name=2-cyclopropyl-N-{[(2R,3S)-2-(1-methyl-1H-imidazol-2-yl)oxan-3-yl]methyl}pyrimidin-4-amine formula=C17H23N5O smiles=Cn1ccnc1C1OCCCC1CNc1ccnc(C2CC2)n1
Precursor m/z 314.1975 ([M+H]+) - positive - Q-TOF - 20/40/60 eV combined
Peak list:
111.056|13
119.061|9
121.077|7
148.088|35
167.119|65
179.119|43
314.198|100
CCS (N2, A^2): 178.2
